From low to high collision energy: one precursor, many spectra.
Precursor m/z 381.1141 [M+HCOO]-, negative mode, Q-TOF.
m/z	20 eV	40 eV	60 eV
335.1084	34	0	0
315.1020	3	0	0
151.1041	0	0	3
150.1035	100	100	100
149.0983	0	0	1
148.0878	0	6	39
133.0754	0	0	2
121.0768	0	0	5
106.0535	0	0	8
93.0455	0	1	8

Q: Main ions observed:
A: 335.1084 C16H17ClFN4O-; 150.1035 C8H12N3-; 148.0878 C8H10N3-
Q: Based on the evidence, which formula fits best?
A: C16H18ClFN4O
Q: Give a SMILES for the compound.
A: O=C(NCc1ccc(Cl)cc1F)N1CCC(c2ccn[nH]2)CC1
